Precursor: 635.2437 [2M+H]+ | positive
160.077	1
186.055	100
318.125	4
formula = C16H16FN3O3
precursor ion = C32H33F2N6O6+
groups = amide, benzene ring, pyridine, pyrrolidine
smiles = Cn1cc(C(=O)N2CC(F)CC2C(N)=O)c2ccccc2c1=O
instrument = Bruker timsTOF Pro 2
collision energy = 60 eV
ccs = 232.1
